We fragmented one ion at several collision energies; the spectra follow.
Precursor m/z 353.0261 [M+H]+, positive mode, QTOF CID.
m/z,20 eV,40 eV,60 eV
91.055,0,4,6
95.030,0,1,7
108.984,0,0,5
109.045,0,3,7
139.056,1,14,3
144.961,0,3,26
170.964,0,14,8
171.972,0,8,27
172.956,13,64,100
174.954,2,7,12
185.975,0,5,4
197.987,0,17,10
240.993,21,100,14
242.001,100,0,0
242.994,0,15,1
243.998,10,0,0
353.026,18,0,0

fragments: 240.993 C10H7Cl2N2O+, 144.961 C6H3Cl2+, 139.056 C8H8FO+
formula: C16H11Cl2FN2O2
smiles: CC(Oc1ccccc1F)c1nnc(-c2ccc(Cl)cc2Cl)o1
